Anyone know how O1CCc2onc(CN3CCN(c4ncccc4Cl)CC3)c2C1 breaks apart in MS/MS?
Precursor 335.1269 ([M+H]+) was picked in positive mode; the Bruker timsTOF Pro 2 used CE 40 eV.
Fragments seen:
m/z = 210.080, 195.057, 181.054, 167.038, 155.038, 153.022, 129.022, 82.066
rel_int = 54, 12, 54, 5, 100, 10, 8, 9
